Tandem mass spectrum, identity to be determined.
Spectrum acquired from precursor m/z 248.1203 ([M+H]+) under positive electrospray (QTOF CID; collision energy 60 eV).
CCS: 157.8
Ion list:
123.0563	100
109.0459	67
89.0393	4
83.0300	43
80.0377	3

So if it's [M+H]+, the molecule itself is 248.1203 - 1.0073 = 247.1130 Da.
For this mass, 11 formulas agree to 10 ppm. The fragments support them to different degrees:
C10H15F2N3O2 -0.8 ppm, 100%
C11H19FNO2P -2.9 ppm, 100%
C13H14FN3O +3.8 ppm, 100%
NOTE: C13H14FN3O and C10H15F2N3O2 tie on coverage -> reporting C13H14FN3O (+3.8 ppm, RDBE 8)
Fragment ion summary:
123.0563 C6H7N2O+, loss of C7H8FN
109.0459 C7H6F+, loss of C6H9N3O; fluorobenzyl
Observed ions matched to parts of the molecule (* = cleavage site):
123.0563 *C(=O)c1cc(C)n(C)n1
109.0459 *Cc1cccc(F)c1
We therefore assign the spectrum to Cc1cc(C(=O)NCc2cccc(F)c2)nn1C, a compound of formula C13H14FN3O.
